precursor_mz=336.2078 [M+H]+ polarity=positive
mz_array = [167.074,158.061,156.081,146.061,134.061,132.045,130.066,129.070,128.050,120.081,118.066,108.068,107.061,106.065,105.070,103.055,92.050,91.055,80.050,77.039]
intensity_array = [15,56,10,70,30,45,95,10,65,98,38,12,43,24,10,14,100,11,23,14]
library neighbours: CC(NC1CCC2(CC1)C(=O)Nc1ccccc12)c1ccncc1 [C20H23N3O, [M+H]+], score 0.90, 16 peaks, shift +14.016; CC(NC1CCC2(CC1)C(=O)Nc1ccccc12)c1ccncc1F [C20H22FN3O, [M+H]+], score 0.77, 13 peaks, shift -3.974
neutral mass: 335.1998
formula: C21H25N3O
fragments: 130.066 C9H8N+; 120.081 C8H10N+; 92.050 C6H6N+
name: 4-{[1-(pyridin-4-yl)propyl]amino}-1',2'-dihydrospiro[cyclohexane-1,3'-indol]-2'-one
smiles: c1cnccc1C(CC)NC1CCC2(CC1)C(=O)Nc1ccccc12
instrument: Bruker timsTOF Pro 2
collision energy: 60 eV
ccs: 183.2
